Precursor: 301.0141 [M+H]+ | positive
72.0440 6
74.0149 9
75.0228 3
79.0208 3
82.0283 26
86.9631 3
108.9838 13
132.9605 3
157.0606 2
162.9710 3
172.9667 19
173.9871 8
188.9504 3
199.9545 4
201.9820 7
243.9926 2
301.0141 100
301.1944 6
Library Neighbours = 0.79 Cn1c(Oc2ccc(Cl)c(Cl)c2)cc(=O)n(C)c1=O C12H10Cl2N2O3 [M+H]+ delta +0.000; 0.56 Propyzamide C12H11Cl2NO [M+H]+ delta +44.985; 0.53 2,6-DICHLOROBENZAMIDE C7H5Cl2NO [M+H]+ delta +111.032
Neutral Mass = 300.0068
Formula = C12H10Cl2N2O3
Fragments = 108.9838 C6H2Cl+; 75.0228 C6H3+; 74.0149 C6H2+
Smiles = Cn1c(Oc2cccc(Cl)c2Cl)cc(=O)n(C)c1=O
Instrument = Orbitrap ID-X, MSn scans merged into one pseudo-MS2
Collision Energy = NCE 20/40/60 merged
